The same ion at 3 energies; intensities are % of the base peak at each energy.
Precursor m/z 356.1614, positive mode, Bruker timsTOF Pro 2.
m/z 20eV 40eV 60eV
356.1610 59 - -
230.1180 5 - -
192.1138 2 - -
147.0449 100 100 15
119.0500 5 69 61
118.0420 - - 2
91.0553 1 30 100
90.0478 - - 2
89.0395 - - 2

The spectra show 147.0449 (C9H7O2+) as the strongest signal at low energy, with 91.0553 (C7H7+) taking its place at high energy.
1. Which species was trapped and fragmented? [M+H]+
2. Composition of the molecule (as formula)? C19H21N3O4
3. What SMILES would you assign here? Cc1cc(C(=O)NC2CCN(C(=O)c3ccc4c(c3)COC4)CC2)no1
4. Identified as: N-[1-(1,3-dihydro-2-benzofuran-5-carbonyl)piperidin-4-yl]-5-methyl-1,2-oxazole-3-carboxamide
